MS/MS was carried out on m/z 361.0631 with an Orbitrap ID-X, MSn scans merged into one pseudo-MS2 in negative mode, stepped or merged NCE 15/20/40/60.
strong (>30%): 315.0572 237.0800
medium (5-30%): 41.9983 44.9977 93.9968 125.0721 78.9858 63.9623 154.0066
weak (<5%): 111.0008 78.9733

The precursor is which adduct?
[M+HCOO]-
What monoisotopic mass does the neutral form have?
316.0648
Looking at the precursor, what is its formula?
C14H18ClN2O5S-
In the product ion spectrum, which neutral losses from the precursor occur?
CH2O2 (formic acid from the adduct) to 315.0572
Give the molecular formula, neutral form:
C13H17ClN2O3S
Identify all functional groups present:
amide, sulfonamide, benzene ring, piperidine, aryl chloride
Predicted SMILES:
CS(=O)(=O)N1CCCC(NC(=O)c2cccc(Cl)c2)C1
